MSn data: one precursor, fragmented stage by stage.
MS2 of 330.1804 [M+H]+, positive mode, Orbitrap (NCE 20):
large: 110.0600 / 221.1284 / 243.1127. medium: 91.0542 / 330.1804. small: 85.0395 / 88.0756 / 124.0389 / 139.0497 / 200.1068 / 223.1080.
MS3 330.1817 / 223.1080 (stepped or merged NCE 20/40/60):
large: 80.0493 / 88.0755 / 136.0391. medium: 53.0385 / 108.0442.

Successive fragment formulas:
C18H24N3O3+, minus C7H9N gives C11H15N2O3+
Formula	C18H23N3O3
Smiles	O=C(NCc1ccccc1)NCC(c1ccco1)N1CCOCC1
